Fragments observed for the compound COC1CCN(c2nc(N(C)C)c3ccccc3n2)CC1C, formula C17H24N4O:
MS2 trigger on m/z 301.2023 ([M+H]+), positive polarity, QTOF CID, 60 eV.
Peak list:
dominant: 129.0458,131.0615,143.0611,145.0768,172.0877,201.1144,241.1455. intermediate: 157.0652.
Ion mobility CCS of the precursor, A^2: 173.3
